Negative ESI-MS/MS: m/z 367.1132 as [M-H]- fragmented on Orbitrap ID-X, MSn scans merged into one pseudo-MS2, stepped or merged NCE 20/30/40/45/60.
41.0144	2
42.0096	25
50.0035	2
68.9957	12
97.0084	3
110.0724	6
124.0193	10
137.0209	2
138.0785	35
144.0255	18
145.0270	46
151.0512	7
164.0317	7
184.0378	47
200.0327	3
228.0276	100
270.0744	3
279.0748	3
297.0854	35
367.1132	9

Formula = C15H15F3N6O2
Precursor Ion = C15H14F3N6O2-
Fragments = 297.0854 C14H12F3N2O2-; 228.0276 C10H5F3NO2-; 184.0378 C9H5F3N-; 145.0270 C7H4F3-; 138.0785 C5H8N5-
Rdbe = 10
Smiles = [nH]1nnc(C2CCCN2C(=O)CNC(=O)c2ccc(C(F)(F)F)cc2)n1
